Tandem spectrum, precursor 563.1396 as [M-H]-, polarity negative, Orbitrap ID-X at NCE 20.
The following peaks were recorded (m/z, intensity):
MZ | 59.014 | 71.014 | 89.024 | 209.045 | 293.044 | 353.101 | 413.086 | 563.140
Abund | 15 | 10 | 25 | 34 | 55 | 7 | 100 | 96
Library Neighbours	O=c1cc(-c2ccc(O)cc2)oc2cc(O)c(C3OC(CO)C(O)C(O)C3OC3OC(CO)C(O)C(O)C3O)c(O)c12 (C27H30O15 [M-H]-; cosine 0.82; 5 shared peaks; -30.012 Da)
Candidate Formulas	C26H28O14 (-1.8 ppm), C24H26F6N4OS2 (+2.9 ppm), C15H33Cl2F3N8O3S2 (+4.0 ppm); 378 CHNOPSFCl formulas within 5 ppm
Formula	C26H28O14
Fragments	413.086 C21H17O9-, 353.101 C20H17O6-, 293.044 C17H9O5-, 89.024 C3H5O3-, 71.014 C3H3O2-, 59.014 C2H3O2-
Diagnostic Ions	59.014 = acetate or sugar cross-ring ion
Class	Flavonoids / Flavonoid glycosides
Name	Isovitexin 2''-O-arabinoside
Smiles	Oc1cc2oc(-c3ccc(O)cc3)cc(=O)c2c(O)c1C1OC(CO)C(O)C(O)C1OC1OCC(O)C(O)C1O
